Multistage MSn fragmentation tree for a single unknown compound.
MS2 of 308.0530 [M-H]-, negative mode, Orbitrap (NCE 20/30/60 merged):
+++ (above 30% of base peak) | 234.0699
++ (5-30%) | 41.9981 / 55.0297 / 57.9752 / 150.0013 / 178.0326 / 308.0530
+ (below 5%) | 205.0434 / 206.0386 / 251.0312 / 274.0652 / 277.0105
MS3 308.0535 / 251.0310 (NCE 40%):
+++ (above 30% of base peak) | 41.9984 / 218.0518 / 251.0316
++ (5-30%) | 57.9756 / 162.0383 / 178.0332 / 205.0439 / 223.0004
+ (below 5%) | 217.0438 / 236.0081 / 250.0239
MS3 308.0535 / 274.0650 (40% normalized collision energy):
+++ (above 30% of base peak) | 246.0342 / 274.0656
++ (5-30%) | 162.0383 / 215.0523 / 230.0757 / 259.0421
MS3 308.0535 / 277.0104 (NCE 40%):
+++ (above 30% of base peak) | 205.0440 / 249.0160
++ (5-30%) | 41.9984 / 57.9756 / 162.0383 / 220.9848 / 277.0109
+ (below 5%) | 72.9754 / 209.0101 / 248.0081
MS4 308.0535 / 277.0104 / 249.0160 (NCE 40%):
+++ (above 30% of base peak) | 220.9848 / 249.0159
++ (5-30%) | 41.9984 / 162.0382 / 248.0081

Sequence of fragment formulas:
C13H14N3O2S2-, minus C2H3NO gives C11H11N2OS2-
C13H14N3O2S2-, minus H2S gives C13H12N3O2S-
C13H14N3O2S2-, minus CH5N gives C12H9N2O2S2-, minus CO gives C11H9N2OS2-
FORMULA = C13H15N3O2S2
SMILES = CNC(=O)CSc1nc2sc3c(c2c(=O)[nH]1)CCCC3
